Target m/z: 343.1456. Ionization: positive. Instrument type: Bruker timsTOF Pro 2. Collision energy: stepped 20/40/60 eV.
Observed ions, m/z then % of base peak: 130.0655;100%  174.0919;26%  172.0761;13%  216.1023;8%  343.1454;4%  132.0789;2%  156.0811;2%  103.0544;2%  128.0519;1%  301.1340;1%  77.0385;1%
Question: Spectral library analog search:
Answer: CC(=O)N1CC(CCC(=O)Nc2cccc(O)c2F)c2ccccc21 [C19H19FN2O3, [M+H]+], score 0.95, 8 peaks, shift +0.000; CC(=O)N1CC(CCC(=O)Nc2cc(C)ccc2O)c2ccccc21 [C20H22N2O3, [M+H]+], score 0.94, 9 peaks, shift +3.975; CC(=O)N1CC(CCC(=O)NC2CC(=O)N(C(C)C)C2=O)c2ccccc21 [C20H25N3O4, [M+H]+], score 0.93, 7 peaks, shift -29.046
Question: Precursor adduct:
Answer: [M+H]+
Question: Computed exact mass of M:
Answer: 342.1380
Question: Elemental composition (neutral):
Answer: C19H19FN2O3
Question: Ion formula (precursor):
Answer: C19H20FN2O3+
Question: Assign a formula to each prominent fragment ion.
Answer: 216.1023 C13H14NO2+; 172.0761 C11H10NO+; 130.0655 C9H8N+
Question: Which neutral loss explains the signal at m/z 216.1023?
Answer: C6H6FNO
Question: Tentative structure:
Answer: CC(=O)N1CC(CCC(=O)Nc2cc(F)ccc2O)c2ccccc21
